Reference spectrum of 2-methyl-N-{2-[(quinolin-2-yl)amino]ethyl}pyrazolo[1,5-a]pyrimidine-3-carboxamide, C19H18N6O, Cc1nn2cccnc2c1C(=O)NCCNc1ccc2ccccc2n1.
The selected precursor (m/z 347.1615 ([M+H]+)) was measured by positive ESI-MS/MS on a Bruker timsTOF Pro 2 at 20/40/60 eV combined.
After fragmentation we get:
strong (>30%): 160.052 347.162 203.094 159.067
medium (5-30%): 171.093 105.045 132.056 329.152 214.098
weak (<5%): 128.050 144.044 118.040 145.077
Ion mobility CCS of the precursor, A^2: 182.2
